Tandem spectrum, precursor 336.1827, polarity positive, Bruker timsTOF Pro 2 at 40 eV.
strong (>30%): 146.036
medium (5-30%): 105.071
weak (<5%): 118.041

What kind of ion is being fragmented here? [M+H]+
Monoisotopic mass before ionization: 335.1746
What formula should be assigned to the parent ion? C19H22N5O+
Which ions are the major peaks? 146.036 C7H4N3O+, 118.041 C6H4N3+, 105.071 C8H9+
State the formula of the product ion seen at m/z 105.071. C8H9+
Interpret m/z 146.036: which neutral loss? C12H18N2
What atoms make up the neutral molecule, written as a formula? C19H21N5O
Ring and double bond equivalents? 12
Notes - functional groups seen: amide, tertiary amine, benzene ring, piperazine, pyrazole, pyrimidine
Structure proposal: Cc1cccc(CN2CCN(C(=O)c3cnn4cccnc34)CC2)c1
